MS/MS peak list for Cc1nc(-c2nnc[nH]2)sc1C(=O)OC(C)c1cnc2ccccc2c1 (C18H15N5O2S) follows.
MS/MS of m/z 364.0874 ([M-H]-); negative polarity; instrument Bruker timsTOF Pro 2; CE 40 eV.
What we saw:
mz,intensity
93.0208,100
165.0242,19
209.0143,10
CCS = 196.5
